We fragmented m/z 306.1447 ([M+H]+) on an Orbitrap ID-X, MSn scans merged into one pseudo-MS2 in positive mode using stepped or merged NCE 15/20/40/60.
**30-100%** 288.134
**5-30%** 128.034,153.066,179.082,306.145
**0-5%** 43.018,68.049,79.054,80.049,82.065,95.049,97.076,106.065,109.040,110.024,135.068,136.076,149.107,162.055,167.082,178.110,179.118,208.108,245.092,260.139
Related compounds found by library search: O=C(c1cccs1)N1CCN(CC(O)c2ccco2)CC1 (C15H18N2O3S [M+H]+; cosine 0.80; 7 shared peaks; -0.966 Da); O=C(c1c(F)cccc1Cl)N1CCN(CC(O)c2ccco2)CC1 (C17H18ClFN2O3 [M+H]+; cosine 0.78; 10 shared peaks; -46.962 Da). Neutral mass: 305.1376. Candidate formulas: C13H21F2N3OS (+0.3 ppm), C15H19N3O4 (-0.4 ppm), C12H23ClF3NO2 (+1.6 ppm), C16H20FN3S (+4.0 ppm); 14 CHNOPSFCl formulas within 5 ppm. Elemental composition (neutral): C15H19N3O4. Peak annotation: 288.134 C15H18N3O3+, 179.082 C9H11N2O2+, 153.066 C7H9N2O2+. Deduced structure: N1(CC(O)c2ccco2)CCN(C(=O)c2cc(C)on2)CC1.
